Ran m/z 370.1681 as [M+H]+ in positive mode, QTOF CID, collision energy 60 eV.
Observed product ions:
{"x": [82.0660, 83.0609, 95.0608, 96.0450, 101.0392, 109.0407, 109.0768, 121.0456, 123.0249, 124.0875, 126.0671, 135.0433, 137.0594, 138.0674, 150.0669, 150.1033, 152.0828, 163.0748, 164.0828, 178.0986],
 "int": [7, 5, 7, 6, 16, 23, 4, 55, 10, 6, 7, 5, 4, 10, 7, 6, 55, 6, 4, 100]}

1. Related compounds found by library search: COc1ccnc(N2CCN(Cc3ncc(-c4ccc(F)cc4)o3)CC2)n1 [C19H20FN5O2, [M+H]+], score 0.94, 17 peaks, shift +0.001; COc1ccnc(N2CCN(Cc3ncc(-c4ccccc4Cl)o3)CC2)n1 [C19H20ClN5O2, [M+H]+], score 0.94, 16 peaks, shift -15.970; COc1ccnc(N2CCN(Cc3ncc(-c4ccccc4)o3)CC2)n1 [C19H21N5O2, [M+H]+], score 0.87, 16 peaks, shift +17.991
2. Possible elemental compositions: C12H25F5N3O2P (+1.0 ppm), C19H20FN5O2 (+2.0 ppm), C12H28N5O4PS (+2.3 ppm), C14H27NO10 (-7.2 ppm); 61 CHNOPSFCl formulas within 10 ppm
3. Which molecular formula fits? C19H20FN5O2
4. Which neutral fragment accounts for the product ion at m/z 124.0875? C13H11FN2O2
5. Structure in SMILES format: COc1ccnc(N2CCN(Cc3ncc(-c4ccccc4F)o3)CC2)n1
